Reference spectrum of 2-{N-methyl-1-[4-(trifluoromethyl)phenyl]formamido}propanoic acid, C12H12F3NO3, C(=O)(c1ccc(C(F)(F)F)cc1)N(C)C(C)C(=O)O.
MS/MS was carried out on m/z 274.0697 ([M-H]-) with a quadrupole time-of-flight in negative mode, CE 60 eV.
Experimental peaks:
strong (>30%): 145.0269 [C7H4F3-]
medium (5-30%): 105.0150 [C7H2F-] 125.0205 [C7H3F2-]
weak (<5%): 85.0091 155.0371 193.0340 [C10H5F2NO-]
Collision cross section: 159.8
